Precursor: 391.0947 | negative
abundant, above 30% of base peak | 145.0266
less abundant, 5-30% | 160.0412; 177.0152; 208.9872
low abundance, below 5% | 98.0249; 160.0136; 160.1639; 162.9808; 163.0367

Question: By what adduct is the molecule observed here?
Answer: [M-H]-
Question: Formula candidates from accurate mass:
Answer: C16H19F3N2O4S (+0.5 ppm), C18H23ClF2O3S (-1.2 ppm), C13H18ClFN6O5 (+2.2 ppm), C17H15F3N6S (-2.9 ppm), C14H23ClF2O8 (-7.6 ppm); 185 CHNOPSFCl formulas within 10 ppm
Question: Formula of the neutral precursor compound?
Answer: C16H19F3N2O4S
Question: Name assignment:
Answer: 2-cyclopropyl-2-{4-[3-(trifluoromethyl)benzenesulfonyl]piperazin-1-yl}acetic acid
Question: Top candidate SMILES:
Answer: C1CN(S(=O)(=O)c2cccc(C(F)(F)F)c2)CCN1C(C(=O)O)C1CC1
Question: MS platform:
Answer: Bruker timsTOF Pro 2
Question: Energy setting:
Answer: 60 eV
Question: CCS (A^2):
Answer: 190.0
